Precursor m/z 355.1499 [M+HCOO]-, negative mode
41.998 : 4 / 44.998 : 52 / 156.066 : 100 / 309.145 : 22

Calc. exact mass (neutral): 310.1529
Elemental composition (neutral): C15H22N2O5
Can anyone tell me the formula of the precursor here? C16H23N2O7-
SMILES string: COc1ccc(NC(=O)NCC2(O)CCOCC2)c(OC)c1
MS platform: Orbitrap ID-X
Collision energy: NCE 20
